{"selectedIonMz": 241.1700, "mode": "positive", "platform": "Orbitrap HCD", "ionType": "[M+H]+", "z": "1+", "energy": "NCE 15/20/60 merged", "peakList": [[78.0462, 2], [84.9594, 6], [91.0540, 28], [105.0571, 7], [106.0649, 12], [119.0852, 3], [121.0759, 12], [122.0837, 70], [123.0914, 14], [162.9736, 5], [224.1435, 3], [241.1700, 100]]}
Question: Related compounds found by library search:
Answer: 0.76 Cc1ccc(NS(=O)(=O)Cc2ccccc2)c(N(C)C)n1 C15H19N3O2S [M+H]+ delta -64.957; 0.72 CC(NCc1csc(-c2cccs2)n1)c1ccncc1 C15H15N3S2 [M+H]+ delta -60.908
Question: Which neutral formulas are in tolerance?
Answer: C16H20N2 (+0.3 ppm), C6H18F2N8 (+2.0 ppm), C13H21FN2O (-4.4 ppm)
Question: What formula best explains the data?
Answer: C16H20N2
Question: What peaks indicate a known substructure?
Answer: 91.0540 = benzyl/tropylium
Question: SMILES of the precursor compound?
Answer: c1cc(NCCCc2ccccc2)c(N)cc1C
Question: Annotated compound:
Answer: JSH-23
